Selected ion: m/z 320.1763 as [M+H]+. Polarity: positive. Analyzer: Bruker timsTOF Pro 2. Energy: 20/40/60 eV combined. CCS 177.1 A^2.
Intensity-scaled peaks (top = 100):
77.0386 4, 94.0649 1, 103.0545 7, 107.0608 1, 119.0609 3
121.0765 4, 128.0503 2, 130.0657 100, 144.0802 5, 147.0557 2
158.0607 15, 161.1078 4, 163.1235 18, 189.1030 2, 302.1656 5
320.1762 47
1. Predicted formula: C20H21N3O
2. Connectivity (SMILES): O=C(Cc1c[nH]c2ccccc12)Nc1ccccc1N1CCCC1
